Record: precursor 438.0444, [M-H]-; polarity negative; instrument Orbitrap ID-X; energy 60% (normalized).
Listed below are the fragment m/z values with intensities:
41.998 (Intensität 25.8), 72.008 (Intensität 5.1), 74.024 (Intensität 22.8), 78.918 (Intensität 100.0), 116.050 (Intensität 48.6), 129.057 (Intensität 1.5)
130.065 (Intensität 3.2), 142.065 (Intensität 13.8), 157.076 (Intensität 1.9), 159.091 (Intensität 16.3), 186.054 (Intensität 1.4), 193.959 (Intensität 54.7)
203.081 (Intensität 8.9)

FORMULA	C21H18BrN3O3
GROUPS	carboxylic acid, amide, benzene ring, indole, aryl bromide
SMILES	c1ccc2[nH]cc(CC(NC(=O)Cn3ccc4c(Br)cccc43)C(=O)O)c2c1
